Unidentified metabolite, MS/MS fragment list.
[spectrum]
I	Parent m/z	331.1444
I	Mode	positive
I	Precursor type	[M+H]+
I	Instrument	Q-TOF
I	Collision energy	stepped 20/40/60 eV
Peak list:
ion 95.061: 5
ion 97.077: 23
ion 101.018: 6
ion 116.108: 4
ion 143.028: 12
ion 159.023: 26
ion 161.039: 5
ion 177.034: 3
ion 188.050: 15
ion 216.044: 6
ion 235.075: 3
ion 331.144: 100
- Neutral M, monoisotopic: 330.1362
- Precursor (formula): C13H23N4O4S+
- Fragment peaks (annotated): 235.075 C8H15N2O4S+, 216.044 C7H10N3O3S+, 188.050 C6H10N3O2S+, 143.028 C5H7N2OS+, 116.108 C6H14NO+, 101.018 C3H5N2S+, 97.077 C5H9N2+, 95.061 C5H7N2+
- The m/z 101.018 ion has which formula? C3H5N2S+
- Neutral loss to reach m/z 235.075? C5H8N2
- Molecular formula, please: C13H22N4O4S
- Calc. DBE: 5
- What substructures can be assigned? amide; sulfonamide; morpholine; imidazole
- Enter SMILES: CCC1CN(C(=O)CNS(=O)(=O)c2cn(C)c(C)n2)CCO1
